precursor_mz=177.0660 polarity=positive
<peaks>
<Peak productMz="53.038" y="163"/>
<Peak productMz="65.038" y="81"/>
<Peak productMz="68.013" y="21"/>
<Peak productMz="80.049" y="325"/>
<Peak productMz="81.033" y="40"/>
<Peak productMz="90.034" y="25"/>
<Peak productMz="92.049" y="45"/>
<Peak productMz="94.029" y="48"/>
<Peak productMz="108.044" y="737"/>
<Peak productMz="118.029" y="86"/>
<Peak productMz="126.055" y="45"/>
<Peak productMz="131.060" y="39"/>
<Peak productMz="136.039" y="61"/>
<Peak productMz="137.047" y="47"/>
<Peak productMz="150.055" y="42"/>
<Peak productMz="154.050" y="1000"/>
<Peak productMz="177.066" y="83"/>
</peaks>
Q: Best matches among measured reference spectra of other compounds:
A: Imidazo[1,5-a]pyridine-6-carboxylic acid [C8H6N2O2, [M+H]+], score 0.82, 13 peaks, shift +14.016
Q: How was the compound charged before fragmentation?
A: [M+H]+
Q: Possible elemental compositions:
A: C9H8N2O2 (+0.8 ppm)
Q: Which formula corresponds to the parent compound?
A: C9H8N2O2
Q: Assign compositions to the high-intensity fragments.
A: 131.060 C8H7N2+
Q: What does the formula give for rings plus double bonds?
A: 7
Q: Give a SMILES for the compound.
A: Cc1ncc2ccc(C(=O)O)cn12
Q: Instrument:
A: Orbitrap ID-X
Q: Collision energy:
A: NCE 45
